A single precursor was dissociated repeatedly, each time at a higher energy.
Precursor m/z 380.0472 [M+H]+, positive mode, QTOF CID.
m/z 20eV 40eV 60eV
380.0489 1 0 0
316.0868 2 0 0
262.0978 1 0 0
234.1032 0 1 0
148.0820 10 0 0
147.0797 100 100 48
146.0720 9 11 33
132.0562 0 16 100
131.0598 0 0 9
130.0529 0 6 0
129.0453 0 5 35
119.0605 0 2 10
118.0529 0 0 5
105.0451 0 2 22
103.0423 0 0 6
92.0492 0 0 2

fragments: 146.0720 C8H8N3+; 132.0562 C7H6N3+; 129.0453 C8H5N2+; 119.0605 C7H7N2+
formula: C16H14ClN3O4S
smiles: CNc1ccc(C#N)cc1NS(=O)(=O)c1cc(C(=O)O)cc(C)c1Cl
